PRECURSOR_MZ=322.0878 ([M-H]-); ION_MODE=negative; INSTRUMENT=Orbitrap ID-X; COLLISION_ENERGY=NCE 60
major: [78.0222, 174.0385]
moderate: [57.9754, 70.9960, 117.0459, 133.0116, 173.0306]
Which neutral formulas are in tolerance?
C15H13N7S (-0.7 ppm), C17H16F3NS (-1.5 ppm), C8H19F2N3O6S (-3.7 ppm), C9H15ClF5N5 (+4.5 ppm); 32 CHNOPSFCl formulas within 5 ppm
Molecular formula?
C15H13N7S
Which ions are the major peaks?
174.0385 C10H8NS-; 173.0306 C10H7NS-
Can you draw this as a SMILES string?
c1ccc(-c2csc(CCNc3ccc4nnnn4n3)n2)cc1
